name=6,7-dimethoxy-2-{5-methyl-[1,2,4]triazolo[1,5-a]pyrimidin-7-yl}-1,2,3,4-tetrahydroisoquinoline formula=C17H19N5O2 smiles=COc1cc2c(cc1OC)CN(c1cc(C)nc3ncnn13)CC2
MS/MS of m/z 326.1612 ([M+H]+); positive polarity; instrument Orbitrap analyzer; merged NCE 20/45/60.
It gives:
109.0507[2]  120.0556[2]  131.0492[2]  146.0726[6]  162.0775[56]  177.0910[4]  228.1025[2]  240.1136[2]  296.1153[2]  310.1312[2]  326.1609[100]
